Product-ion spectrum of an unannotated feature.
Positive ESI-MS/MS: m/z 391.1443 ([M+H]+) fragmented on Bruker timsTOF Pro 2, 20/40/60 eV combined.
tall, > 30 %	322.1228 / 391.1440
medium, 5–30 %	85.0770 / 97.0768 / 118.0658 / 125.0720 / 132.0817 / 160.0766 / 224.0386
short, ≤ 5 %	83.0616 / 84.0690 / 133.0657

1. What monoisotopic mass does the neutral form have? 390.1362
2. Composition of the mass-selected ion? C18H23N4O4S+
3. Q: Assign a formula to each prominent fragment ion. 322.1228 C15H20N3O3S+, 160.0766 C10H10NO+, 97.0768 C5H9N2+
4. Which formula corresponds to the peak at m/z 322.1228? C15H20N3O3S+
5. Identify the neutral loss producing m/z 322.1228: C3H3NO
6. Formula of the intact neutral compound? C18H22N4O4S
7. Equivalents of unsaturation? 10
8. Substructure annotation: lactam, tertiary amine, sulfonamide, benzene ring, piperazine
9. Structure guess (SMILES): C1(=O)CCCc2cc(S(=O)(=O)N3CCN(Cc4ccon4)CC3)ccc2N1
